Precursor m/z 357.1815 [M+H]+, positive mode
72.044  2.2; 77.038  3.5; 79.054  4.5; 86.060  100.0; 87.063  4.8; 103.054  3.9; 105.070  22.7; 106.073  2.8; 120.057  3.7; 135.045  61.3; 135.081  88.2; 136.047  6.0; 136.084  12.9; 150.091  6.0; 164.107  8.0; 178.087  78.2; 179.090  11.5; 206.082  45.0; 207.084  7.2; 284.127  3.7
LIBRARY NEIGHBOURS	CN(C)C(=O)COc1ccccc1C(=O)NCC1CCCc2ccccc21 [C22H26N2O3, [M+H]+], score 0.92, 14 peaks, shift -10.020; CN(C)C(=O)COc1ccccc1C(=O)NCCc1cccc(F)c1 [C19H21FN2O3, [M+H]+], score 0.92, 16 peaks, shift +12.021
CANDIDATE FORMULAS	C20H24N2O4 (+1.7 ppm), C19H29ClO4 (-3.4 ppm), C14H25N6O3P (+4.6 ppm), C14H33N2O2PS2 (+5.9 ppm), C20H27ClF2O (+6.7 ppm); 61 CHNOPSFCl formulas within 10 ppm
FORMULA	C20H24N2O4
PRECURSOR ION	C20H25N2O4+
SMILES	COc1ccccc1CCNC(=O)c1ccccc1OCC(=O)N(C)C
INSTRUMENT	Bruker timsTOF Pro 2
COLLISION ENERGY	40 eV
CCS	187.0
